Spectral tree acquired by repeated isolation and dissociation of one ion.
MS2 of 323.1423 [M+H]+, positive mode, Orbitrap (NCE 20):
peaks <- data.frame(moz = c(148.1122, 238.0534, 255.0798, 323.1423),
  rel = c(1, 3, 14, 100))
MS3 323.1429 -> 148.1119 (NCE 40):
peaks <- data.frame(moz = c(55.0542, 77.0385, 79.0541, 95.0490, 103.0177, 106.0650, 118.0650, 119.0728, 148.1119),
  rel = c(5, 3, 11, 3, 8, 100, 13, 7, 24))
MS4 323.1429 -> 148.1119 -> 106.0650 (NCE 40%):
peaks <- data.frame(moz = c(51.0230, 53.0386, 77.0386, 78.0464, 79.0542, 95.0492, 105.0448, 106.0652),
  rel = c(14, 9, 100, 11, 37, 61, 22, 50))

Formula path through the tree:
C16H23N2O3S+ -(C6H9NO3S)-> C10H14N+ -(C3H6)-> C7H8N+
formula: C16H22N2O3S
smiles: O=C(NC1CCCC1)c1ccc(N2CCCCS2(=O)=O)cc1
